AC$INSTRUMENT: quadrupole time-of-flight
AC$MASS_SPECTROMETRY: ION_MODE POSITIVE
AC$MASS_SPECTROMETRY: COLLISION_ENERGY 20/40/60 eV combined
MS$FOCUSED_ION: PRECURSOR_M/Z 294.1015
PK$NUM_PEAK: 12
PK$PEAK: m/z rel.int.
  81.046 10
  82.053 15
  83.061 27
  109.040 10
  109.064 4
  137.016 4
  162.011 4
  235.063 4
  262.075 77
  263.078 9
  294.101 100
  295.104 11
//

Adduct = [M+H]+
Formula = C14H16ClN3O2
Smiles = COC(CNC(=O)c1cncn1C)c1ccc(Cl)cc1
